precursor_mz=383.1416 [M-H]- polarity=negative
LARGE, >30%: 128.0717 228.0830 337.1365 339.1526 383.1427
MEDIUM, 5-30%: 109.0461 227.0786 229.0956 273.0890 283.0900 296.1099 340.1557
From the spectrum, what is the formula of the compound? C21H21FN2O4
Interpreted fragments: 339.1526 C20H20FN2O2-, 337.1365 C20H18FN2O2-, 296.1099 C18H15FNO2-, 283.0900 C16H12FN2O2-, 273.0890 C14H13N2O4-, 228.0830 C14H11FNO-, 128.0717 C6H10NO2-, 109.0461 C7H6F-
What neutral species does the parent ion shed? CO2 (carbon dioxide) to 339.1526; CH2O2 (formic acid (or H2O + CO)) to 337.1365
Which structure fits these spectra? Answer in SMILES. Cc1cc(F)cc(C(=O)Nc2ccc(C(=O)N3CCC(C(=O)O)CC3)cc2)c1
Which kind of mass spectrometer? Bruker timsTOF Pro 2
Collision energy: 40 eV
Collision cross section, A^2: 204.8
